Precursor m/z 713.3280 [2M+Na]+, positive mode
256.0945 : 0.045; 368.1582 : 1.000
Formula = C18H23N3O4
Precursor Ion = C36H46N6NaO8+
Fragments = 368.1582 C18H23N3NaO4+; 256.0945 C13H15NNaO3+
Rdbe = 9
Smiles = c1cc(OC)ccc1CC(=O)N1CCOC(c2noc(C(C)C)n2)C1
Instrument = Bruker timsTOF Pro 2
Collision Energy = 20/40/60 eV combined
Ccs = 256.9
